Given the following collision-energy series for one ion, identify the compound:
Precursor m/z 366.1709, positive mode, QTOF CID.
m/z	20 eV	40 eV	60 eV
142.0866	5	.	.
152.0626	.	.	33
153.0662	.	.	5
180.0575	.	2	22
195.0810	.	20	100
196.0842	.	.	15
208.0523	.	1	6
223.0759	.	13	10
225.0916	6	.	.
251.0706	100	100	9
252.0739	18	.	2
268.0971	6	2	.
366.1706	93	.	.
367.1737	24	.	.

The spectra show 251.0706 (C16H11O3+) as the strongest signal at low energy, with 195.0810 (C14H11O+) taking its place at high energy.
Which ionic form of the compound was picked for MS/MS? [M+H]+. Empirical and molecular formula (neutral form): C22H23NO4. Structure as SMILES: COc1ccc2c(-c3ccccc3)c(C(=O)NC(C)C3CCCO3)oc2c1. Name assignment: 6-methoxy-N-[1-(oxolan-2-yl)ethyl]-3-phenyl-1-benzofuran-2-carboxamide.
